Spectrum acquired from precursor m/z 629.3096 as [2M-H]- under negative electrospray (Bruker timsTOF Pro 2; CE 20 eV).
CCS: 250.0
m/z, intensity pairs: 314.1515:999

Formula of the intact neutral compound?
C17H21N3O3
Which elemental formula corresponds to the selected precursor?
C34H41N6O6-
